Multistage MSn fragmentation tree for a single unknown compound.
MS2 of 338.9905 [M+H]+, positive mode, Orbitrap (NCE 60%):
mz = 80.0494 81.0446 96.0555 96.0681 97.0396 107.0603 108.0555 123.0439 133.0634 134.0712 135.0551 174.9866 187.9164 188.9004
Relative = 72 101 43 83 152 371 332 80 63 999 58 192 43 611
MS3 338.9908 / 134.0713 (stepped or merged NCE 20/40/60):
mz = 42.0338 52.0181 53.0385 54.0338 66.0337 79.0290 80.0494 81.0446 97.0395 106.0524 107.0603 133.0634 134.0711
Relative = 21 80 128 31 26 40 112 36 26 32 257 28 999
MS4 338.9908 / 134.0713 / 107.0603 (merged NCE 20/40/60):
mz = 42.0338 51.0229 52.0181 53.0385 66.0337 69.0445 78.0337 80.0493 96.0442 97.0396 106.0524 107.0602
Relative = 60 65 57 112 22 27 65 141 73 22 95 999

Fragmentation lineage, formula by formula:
C12H12BrN4OS+, minus C5H4BrNOS gives C7H8N3+, minus CHN gives C6H7N2+
Formula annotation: C12H11BrN4OS. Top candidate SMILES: O=C(NC1CN(c2cnccn2)C1)c1cc(Br)cs1.
